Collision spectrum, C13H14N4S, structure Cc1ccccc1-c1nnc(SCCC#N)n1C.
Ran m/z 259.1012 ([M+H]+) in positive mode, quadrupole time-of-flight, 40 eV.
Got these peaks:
206.0755 100 / 116.0505 62 / 118.0658 21 / 133.0781 17 / 147.0924 15
132.0814 14 / 106.0659 10 / 91.0549 6 / 89.0396 5 / 74.0072 5
132.0683 4 / 172.0874 3 / 150.0375 3 / 104.0508 2 / 89.0179 2
CCS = 156.3
